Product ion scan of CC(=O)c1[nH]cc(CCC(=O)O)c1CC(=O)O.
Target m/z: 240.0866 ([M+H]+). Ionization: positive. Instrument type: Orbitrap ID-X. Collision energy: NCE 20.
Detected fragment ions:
110.0602 2 C6H8NO+
138.0552 10 C7H8NO2+
148.0759 2 C9H10NO+
152.0708 28 C8H10NO2+
180.0659 13 C9H10NO3+
194.0815 100 C10H12NO3+
222.0766 7 C11H12NO4+
